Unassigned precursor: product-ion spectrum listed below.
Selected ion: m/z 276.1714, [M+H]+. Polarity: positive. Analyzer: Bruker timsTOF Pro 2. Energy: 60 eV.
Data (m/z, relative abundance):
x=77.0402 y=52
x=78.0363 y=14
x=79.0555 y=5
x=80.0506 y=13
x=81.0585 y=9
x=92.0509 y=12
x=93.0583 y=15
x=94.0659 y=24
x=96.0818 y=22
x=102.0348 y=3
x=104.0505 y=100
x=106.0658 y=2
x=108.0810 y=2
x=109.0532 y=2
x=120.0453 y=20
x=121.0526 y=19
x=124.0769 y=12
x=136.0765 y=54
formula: C15H21N3O2
rdbe: 7
smiles: COc1cc(CCNC(=O)C23CCC2CNC3)ccn1
